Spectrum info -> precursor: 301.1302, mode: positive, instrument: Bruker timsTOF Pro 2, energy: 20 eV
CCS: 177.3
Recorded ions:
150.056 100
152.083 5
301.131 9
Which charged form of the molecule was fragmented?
[M+H]+
Enter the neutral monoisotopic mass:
300.1222
Which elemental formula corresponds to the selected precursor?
C15H17N4O3+
MS2 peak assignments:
152.083 C7H10N3O+, 150.056 C8H8NO2+
Can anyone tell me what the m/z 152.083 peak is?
C7H10N3O+
Neutral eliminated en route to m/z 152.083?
C8H7NO2
Assigned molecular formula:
C15H16N4O3
Anyone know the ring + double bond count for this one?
10
Functional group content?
carboxylic acid, amide, pyridine, pyrimidine
Translate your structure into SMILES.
Cc1ncc(C(=O)NC(Cc2ccncc2)C(=O)O)c(C)n1
